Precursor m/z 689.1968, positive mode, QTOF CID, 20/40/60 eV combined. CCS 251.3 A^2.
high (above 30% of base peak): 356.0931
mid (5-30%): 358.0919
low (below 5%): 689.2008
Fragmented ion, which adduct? [2M+Na]+
Neutral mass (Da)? 333.1035
Formula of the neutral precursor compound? C17H19NO4S
MS2 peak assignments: 356.0931 C17H19NNaO4S+
What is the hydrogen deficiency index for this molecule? 9
